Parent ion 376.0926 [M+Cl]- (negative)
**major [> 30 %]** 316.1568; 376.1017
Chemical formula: C17H18F3NO3. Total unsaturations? 8. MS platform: Orbitrap ID-X. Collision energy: NCE 20.
